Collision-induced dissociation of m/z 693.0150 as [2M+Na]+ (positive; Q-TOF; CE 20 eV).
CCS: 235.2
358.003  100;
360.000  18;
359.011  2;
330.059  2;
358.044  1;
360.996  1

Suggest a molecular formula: C14H10ClN3O3S.
